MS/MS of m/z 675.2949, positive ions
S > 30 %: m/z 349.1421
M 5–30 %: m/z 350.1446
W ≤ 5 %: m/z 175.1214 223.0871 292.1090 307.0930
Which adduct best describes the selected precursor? [2M+Na]+
Give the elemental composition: C13H22N6O2S
Structure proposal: CC(C)c1cnc(S(=O)(=O)C(C)c2nnnn2C)n1C(C)C
MS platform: Bruker timsTOF Pro 2
Collision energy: 40 eV
CCS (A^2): 251.2
